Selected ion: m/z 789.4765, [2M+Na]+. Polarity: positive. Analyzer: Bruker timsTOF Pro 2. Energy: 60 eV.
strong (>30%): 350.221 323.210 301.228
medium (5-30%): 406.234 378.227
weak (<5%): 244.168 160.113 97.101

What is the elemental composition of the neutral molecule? C20H29N7O. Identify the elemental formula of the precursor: C40H58N14NaO2+. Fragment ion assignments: 244.168 C14H23NNaO+, 160.113 C11H14N+, 97.101 C7H13+. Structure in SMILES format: CC(C)(C(=O)NCC12CCCC1CN(c1ccc3nnnn3n1)C2)C1CCC1.
